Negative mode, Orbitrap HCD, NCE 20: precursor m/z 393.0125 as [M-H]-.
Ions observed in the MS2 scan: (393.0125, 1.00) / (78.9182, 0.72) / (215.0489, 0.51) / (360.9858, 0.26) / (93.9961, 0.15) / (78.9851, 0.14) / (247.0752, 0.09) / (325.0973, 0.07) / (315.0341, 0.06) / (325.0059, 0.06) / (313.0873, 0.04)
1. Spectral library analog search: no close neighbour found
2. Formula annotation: C13H19BrN2O5S
3. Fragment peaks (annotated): 360.9858 C12H14BrN2O4S-; 215.0489 C8H11N2O3S-; 78.9182 Br-
4. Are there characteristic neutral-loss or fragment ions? 78.9182 = bromide
5. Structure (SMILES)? COC1(CNC(=O)c2ccc(Br)o2)CCN(S(C)(=O)=O)CC1
